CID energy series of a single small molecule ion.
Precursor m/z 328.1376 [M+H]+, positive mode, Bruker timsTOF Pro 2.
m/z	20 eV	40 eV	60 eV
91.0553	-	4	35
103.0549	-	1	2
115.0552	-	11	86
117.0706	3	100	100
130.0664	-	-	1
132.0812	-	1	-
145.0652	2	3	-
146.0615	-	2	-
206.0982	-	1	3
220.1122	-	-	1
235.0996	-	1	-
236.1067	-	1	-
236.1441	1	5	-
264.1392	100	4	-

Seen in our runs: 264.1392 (C18H18NO+) tops the low-energy scan, 117.0706 (C9H9+) tops the high-energy scan.
Composition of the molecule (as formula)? C19H21NO2S. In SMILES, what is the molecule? Cc1c(CS(C)=O)cccc1NC(=O)C1(c2ccccc2)CC1.
